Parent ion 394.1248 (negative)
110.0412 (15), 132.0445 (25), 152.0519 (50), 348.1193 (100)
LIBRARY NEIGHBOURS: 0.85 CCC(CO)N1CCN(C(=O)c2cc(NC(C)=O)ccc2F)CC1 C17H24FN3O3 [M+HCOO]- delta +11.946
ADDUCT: [M+HCOO]-
NEUTRAL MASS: 349.1260
CANDIDATE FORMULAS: C10H20N7O5P (+0.7 ppm), C17H20FN3O2S (+1.6 ppm), C10H24ClN3O8 (+4.0 ppm); 77 CHNOPSFCl formulas within 10 ppm
FORMULA: C17H20FN3O2S
FRAGMENTS: 348.1193 C17H19FN3O2S-, 152.0519 C8H7FNO-, 132.0445 C8H6NO-
SMILES: CC(=O)Nc1ccc(F)c(C(=O)NC(C)c2csc(C(C)C)n2)c1
INSTRUMENT: Bruker timsTOF Pro 2
COLLISION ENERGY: stepped 20/40/60 eV
CCS: 198.0
